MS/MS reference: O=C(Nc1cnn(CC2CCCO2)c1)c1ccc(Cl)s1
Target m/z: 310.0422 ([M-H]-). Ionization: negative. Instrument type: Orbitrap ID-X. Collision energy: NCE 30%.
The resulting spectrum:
Tall (> 30 %): 116.9567 [C4H2ClS-] | Medium (5–30 %): 80.9799 [C4HS-] 108.0199 [C4H2N3O-] 274.0657 [C13H12N3O2S-] | Short (≤ 5 %): 310.0426 [C13H13ClN3O2S-]
